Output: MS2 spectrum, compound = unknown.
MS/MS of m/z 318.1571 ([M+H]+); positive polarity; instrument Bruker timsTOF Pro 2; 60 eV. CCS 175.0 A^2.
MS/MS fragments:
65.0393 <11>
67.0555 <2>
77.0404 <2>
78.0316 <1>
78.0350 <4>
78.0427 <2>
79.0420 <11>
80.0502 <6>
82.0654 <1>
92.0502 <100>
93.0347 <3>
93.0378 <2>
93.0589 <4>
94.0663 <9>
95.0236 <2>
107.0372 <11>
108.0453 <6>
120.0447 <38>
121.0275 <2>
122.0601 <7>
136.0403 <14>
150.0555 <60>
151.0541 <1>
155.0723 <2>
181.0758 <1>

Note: [M+H]+ assumed; M = 318.1571 - 1.0073 = 317.1498 Da.
Accurate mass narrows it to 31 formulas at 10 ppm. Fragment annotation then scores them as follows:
C12H20FN5O4 -0.3 ppm, 98%
C15H19N5O3 +3.3 ppm, 99%
C9H20N9O2P +6.5 ppm, 99%
C12H23N5O3S -7.4 ppm, 99%
Candidate C15H19N5O3 preferred (+3.3 ppm, RDBE 9); candidates such as C9H20N9O2P achieve the same coverage only with more heteroatom kinds.
Top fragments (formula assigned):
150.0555 C8H8NO2+, loss of C7H12N4O
136.0403 C7H6NO2+, loss of C8H14N4O
122.0601 C7H8NO+, loss of C8H12N4O2
120.0447 C7H6NO+, loss of C8H14N4O2
107.0372 C4H3N4+, loss of C11H17NO3
94.0663 C6H8N+, loss of C9H12N4O3
92.0502 C6H6N+, loss of C9H14N4O3
79.0420 C5H5N+, loss of C10H15N4O3
65.0393 C5H5+, loss of C10H15N5O3
This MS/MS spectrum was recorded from COc1nc(C)ccc1C(=O)N1CC(OC)C(c2c[nH]nn2)C1, which has the formula C15H19N5O3.
